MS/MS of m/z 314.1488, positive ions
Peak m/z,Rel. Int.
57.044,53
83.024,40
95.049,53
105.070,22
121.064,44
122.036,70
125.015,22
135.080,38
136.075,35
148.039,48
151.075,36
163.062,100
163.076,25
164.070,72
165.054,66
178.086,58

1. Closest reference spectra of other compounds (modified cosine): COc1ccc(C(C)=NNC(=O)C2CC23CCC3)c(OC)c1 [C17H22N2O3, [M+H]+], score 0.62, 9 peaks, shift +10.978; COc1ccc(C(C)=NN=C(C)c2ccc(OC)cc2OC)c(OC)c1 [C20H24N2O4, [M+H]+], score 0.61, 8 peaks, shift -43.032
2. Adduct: [M+H]+
3. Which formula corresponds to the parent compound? C17H19N3O3
4. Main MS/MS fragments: 178.086 C10H12NO2+, 164.070 C9H10NO2+, 163.062 C9H9NO2+, 95.049 C6H7O+, 57.044 C2H5N2+
5. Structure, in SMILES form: COc1ccc(C(C)=NNC(=O)Nc2ccccc2)c(OC)c1
6. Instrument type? Orbitrap ID-X
7. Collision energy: NCE 60%
